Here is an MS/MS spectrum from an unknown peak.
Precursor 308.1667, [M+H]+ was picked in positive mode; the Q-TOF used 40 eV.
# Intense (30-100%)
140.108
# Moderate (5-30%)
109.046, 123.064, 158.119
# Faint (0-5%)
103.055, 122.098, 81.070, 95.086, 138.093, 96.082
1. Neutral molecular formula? C17H22FNO3
2. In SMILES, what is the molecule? O=C(O)CCC1CCCCN1C(=O)CCc1ccc(F)cc1
